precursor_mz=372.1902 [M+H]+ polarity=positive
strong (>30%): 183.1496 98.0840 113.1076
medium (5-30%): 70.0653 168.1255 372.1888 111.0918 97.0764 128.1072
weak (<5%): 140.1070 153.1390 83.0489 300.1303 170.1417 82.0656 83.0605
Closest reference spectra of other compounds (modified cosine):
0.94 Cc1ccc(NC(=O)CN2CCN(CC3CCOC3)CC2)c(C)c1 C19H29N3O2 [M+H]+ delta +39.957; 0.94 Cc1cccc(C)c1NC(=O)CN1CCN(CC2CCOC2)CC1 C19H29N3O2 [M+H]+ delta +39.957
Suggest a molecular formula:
C18H24F3N3O2
Putative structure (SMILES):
O=C(CN1CCN(CC2CCOC2)CC1)Nc1ccccc1C(F)(F)F
Instrument:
Bruker timsTOF Pro 2
CE:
40 eV
CCS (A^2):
182.1
